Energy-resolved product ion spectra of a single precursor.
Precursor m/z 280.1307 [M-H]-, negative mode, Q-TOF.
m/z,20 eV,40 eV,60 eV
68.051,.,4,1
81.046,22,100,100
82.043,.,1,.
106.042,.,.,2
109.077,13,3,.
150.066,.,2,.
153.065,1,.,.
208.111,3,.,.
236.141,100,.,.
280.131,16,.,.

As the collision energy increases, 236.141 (C12H18N3O2-) gives way to 81.046 (C4H5N2-) as the dominant ion.
Q: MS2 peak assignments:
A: 236.141 C12H18N3O2-, 109.077 C6H9N2-, 81.046 C4H5N2-
Q: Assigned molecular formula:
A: C13H19N3O4
Q: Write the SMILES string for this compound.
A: C1(CC(=O)O)COCCN1C(=O)c1cc(C)nn1CC
